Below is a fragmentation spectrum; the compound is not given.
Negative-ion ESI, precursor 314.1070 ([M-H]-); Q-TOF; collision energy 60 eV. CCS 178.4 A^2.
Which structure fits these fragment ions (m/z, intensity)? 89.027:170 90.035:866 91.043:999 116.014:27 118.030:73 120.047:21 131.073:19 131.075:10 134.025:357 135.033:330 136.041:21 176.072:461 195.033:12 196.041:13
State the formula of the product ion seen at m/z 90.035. C6H4N-. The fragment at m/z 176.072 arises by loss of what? C4H10O3S. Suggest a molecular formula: C14H21NO5S. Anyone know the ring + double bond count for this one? 5. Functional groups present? ester, methoxy, aniline nitrogen, sulfonamide, benzene ring. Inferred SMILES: CCCOC(=O)c1ccc(NS(=O)(=O)CC(C)OC)cc1. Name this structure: propyl 4-(2-methoxypropanesulfonamido)benzoate.
